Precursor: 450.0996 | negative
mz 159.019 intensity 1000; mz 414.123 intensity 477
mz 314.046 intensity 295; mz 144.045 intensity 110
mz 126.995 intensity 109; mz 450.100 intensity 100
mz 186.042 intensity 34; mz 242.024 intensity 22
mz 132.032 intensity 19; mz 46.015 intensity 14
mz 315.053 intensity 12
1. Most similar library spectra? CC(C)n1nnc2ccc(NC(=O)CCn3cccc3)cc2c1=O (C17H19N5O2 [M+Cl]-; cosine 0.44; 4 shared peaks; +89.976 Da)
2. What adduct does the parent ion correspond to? [M+Cl]-
3. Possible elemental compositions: C13H24Cl2FN7O3 (+0.1 ppm), C14H27ClF4NO4P (-0.1 ppm), C11H26Cl2F3N7S (+0.6 ppm), C21H22ClN3O4 (+0.8 ppm), C16H23Cl2N7O2 (+2.8 ppm); 86 CHNOPSFCl formulas within 5 ppm
4. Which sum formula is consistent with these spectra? C21H22ClN3O4
5. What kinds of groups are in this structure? amide, tertiary amine, benzene ring, morpholine, aryl chloride
6. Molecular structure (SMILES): c1cccc(OC(C)C(=O)Nc2ccc3onc(CN4CCOCC4)c3c2)c1Cl
7. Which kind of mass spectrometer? Orbitrap ID-X
8. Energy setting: stepped or merged NCE 15/20/60
